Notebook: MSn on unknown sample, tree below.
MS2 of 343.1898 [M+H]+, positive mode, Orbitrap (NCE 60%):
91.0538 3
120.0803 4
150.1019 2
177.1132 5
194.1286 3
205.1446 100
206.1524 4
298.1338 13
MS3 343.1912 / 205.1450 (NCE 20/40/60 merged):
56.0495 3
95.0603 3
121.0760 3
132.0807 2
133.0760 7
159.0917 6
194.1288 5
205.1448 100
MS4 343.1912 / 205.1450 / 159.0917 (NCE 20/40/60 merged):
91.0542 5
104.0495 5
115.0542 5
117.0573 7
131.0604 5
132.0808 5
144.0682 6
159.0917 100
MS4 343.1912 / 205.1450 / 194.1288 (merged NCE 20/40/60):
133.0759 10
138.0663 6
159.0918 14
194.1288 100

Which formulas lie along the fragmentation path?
C14H27N6O2S+, minus C3H10N2O2S gives C11H17N4+, minus CH6N2 gives C10H11N2+
formula: C14H26N6O2S
smiles: Cc1cc(N2CCCCC2)nc(NCCNS(=O)(=O)N(C)C)n1
